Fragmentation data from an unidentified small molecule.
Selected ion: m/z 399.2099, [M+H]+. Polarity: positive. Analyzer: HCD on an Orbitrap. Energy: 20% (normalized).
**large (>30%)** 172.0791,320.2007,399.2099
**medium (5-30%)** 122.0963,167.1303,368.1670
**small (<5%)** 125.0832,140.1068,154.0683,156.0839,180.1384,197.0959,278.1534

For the [M+H]+ case the neutral comes to 399.2099 - 1.0073 = 398.2026 Da.
A 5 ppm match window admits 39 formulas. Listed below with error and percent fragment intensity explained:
C23H30N2O2S -0.4 ppm, 100%
C13H28F2N8O2S +0.6 ppm, 100%
C14H32FN6O2PS -0.7 ppm, 97%
C15H32ClFN6OS -1.2 ppm, 95%
C18H25F3N6O -3.9 ppm, 60%
Parsimony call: C23H30N2O2S (-0.4 ppm, RDBE 10) beats C13H28F2N8O2S, which covers the fragments equally but needs more heteroatom kinds.
Consistent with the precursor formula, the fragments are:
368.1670 C22H26NO2S+, loss of methylamine (CH5N)
320.2007 C22H26NO+, loss of CH5NOS
197.0959 C14H13O+, loss of C9H18N2OS
180.1384 C11H18NO+, loss of C12H13NOS
172.0791 C8H14NOS+, loss of C15H17NO
167.1303 C10H17NO+, loss of C13H14NOS
154.0683 C8H12NS+, loss of C15H19NO2
125.0832 C7H11NO+, loss of C16H20NOS
122.0963 C8H12N+, loss of C15H19NO2S
Substructure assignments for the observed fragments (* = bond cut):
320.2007 *CCCC1(C*)CCCN1C(=O)CCCc1ccc2ccccc2c1
197.0959 *C(=O)CCCc1ccc2ccccc2c1
172.0791 *CCC1(*)CCCS(=O)(=NC)C1
These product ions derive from CN=S1(=O)CCCC2(CCCN2C(=O)CCCc2ccc3ccccc3c2)C1, molecular formula C23H30N2O2S.
Stereochemistry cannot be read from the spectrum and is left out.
